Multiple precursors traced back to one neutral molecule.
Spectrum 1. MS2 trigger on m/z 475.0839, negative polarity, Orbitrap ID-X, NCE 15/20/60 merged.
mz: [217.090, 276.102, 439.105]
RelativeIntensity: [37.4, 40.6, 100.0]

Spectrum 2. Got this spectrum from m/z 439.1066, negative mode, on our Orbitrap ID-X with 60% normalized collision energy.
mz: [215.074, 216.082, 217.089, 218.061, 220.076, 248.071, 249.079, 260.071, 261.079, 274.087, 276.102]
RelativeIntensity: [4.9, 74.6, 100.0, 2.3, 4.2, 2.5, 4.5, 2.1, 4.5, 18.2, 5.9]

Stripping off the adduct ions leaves 440.1145 from 475.0839 as [M+Cl]-; 440.1139 from 439.1066 as [M-H]-.
Q: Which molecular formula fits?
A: C23H21ClN2O5
Q: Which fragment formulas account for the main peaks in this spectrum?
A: from the [M-H]- precursor, 276.102 C18H14NO2-; 274.087 C18H12NO2-; 217.089 C16H11N-; 216.082 C16H10N-; 215.074 C16H9N-
Q: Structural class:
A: Alkaloids and derivatives > Harmala alkaloids
Q: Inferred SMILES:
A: COC(=O)c1ccc(C2c3[nH]c4ccccc4c3CC(C(=O)OC)N2C(=O)CCl)cc1
Q: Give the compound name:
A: RSL3
